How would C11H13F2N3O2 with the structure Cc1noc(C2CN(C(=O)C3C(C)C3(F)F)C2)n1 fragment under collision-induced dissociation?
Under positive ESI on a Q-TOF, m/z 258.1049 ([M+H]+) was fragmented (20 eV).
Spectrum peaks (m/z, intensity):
- +++ above 30% of base peak: 111.0556 [C5H7N2O+] 119.0307 [C5H5F2O+] 140.0823 [C6H10N3O+]
- ++ 5-30%: 71.0298 [C4H4F+] 99.0246 [C5H4FO+] 208.1086 [C10H14N3O2+] 210.1047 258.1054 [C11H14F2N3O2+]
- + below 5%: 69.0456 [C3H5N2+] 91.0360 [C4H5F2+] 100.0560 [C5H7FN+] 120.0625 [C5H8F2N+] 128.0512 [C6H7FNO+] 148.0579 [C6H8F2NO+] 238.0998 [C11H13FN3O2+]
Ion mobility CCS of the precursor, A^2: 157.4
